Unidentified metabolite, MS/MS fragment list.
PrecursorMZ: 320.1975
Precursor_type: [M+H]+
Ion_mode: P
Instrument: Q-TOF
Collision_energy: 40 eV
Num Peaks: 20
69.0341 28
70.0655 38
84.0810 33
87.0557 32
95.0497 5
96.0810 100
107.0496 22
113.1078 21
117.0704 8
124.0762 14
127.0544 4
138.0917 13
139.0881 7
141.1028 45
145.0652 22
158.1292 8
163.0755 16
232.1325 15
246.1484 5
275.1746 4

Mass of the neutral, [M+H]+ basis: 320.1975 - 1.0073 = 319.1902 Da
Only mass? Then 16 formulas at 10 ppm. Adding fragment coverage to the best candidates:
C10H25N9OS -0.2 ppm, 89%
C17H25N3O3 +2.0 ppm, 100%
C11H26N7O2P +5.2 ppm, 89%
C10H22FN9O2 +6.8 ppm, 89%
C12H23F2N7O -9.4 ppm, 92%
With C17H25N3O3, the peak at m/z 275.1746 becomes C16H23N2O2+; with C12H23F2N7O it stays unassigned.
Record: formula C17H25N3O3; mass accuracy +2.0 ppm; RDBE 7; chosen by fragment support.
Candidate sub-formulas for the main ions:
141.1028 C7H13N2O+, loss of C10H13NO2
96.0810 C6H10N+, loss of C11H16N2O3
87.0557 C3H7N2O+, loss of C14H19NO2
84.0810 C5H10N+, loss of C12H16N2O3; tetrahydropyridinium (piperidine type)
70.0655 C4H8N+, loss of C13H18N2O3
Formula C17H25N3O3 - structure NC(=O)CN1CCC(NC(=O)CCCOc2ccccc2)CC1.
